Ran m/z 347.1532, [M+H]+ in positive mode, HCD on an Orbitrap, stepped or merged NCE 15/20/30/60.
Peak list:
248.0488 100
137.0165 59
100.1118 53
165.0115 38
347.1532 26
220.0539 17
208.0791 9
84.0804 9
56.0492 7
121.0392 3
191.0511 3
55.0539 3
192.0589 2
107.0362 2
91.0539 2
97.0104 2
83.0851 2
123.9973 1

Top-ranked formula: C17H22N4O2S
Resolved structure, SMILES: c1(C(c2ccco2)N2CCCC(C)C2)sc2nc(CC)nn2c1O
